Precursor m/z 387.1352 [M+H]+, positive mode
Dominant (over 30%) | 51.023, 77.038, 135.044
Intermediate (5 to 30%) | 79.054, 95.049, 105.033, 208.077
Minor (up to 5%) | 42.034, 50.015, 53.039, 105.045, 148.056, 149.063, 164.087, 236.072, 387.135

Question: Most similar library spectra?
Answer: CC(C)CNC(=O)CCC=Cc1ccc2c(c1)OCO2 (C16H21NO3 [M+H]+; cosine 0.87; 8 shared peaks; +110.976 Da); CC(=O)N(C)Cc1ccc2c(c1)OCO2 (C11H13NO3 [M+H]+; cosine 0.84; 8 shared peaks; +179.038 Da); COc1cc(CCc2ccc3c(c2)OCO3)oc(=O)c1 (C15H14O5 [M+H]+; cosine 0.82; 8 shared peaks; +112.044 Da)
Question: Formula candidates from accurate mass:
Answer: C20H19FN2O5 (+0.3 ppm), C9H23F4N6O2PS (+0.6 ppm), C14H25Cl2FN4O3 (-2.2 ppm), C15H23ClN6O2S (-3.2 ppm); 76 CHNOPSFCl formulas within 5 ppm
Question: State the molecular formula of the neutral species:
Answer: C20H19FN2O5
Question: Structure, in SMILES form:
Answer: COC(=O)N1CCc2ccc(F)cc2C1C(=O)NCc1ccc2c(c1)OCO2
Question: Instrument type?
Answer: Orbitrap ID-X, MSn scans merged into one pseudo-MS2
Question: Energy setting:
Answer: stepped or merged NCE 15/20/40/60
